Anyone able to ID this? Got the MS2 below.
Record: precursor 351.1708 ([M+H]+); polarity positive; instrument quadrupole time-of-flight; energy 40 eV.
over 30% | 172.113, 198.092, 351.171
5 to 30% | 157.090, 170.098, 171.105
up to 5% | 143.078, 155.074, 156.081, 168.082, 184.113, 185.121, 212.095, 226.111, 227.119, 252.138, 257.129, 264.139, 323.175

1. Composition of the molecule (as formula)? C21H22N2O3
2. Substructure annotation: amide, benzene ring, pyridine, morpholine, furan
3. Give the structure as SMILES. CCc1nc2ccccc2c(C(=O)N2CCOC(c3ccco3)C2)c1C
4. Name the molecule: 2-ethyl-4-[2-(furan-2-yl)morpholine-4-carbonyl]-3-methylquinoline
